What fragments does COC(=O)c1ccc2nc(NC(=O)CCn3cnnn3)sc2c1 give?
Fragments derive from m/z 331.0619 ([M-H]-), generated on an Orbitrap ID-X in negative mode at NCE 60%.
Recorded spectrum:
41.014=2 / 42.009=4 / 69.020=78 / 147.986=6 / 148.009=15 / 175.050=4 / 207.022=100
